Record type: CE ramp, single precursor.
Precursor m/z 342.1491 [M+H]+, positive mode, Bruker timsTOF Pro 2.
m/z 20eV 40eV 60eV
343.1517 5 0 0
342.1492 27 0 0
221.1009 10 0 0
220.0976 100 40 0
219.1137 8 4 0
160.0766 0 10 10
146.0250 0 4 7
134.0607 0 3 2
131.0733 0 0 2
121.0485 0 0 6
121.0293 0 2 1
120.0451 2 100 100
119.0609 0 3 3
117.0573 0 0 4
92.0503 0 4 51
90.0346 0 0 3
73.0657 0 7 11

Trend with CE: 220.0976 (C12H14NO3+) dominant early, 120.0451 (C7H6NO+) dominant late.
Question: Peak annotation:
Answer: 220.0976 C12H14NO3+; 160.0766 C10H10NO+; 120.0451 C7H6NO+; 92.0503 C6H6N+; 73.0657 C4H9O+
Question: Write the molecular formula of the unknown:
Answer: C15H23N3O4S
Question: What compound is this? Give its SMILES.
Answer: CCC(OC)C(=O)Nc1ccc(C(=O)N=S(C)(=O)N(C)C)cc1
